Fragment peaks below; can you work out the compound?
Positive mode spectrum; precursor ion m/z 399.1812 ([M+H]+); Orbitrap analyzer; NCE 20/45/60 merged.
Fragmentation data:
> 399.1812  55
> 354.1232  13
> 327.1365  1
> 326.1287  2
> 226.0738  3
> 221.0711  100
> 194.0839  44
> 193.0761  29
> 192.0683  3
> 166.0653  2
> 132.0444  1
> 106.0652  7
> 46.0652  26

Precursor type [M+H]+; M(neutral) = 399.1812 - 1.0073 = 398.1739 Da.
Of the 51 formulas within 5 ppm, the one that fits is C24H22N4O2 (-0.9 ppm, RDBE 16).
Consistent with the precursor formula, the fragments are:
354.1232 C22H16N3O2+, loss of dimethylamine or ethylamine (C2H7N)
221.0711 C14H9N2O+, loss of C10H14N2O
194.0839 C13H10N2+, loss of C11H13N2O2
193.0761 C13H9N2+, loss of C11H14N2O2
106.0652 C7H8N+, loss of C17H15N3O2
46.0652 C2H8N+, loss of C22H15N3O2
Fragment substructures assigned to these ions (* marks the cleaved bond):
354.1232 *C(=O)Cc1ccc(NC(=O)c2ccc(-n3cnc4ccccc43)cc2)cc1
221.0711 *C(=O)c1ccc(-n2cnc3ccccc32)cc1
194.0839 *c1ccc(-n2cnc3ccccc32)cc1
193.0761 *c1ccc(-n2cnc3ccccc32)cc1
Pretty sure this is CN(C)C(=O)Cc1ccc(NC(=O)c2ccc(-n3cnc4ccccc43)cc2)cc1 - formula checks out as C24H22N4O2.
